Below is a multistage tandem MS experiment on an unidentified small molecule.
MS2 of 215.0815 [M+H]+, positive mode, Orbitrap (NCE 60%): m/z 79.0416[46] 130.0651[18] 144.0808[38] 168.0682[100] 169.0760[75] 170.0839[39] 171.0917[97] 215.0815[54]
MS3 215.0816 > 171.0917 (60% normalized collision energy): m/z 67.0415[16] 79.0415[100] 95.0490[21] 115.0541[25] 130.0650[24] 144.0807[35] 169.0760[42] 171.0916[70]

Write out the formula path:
C12H11N2O2+ -(CO2)-> C11H11N2+
Q: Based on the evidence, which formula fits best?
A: C12H10N2O2
Q: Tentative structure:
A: O=C(O)c1cccc(Nc2ccncc2)c1
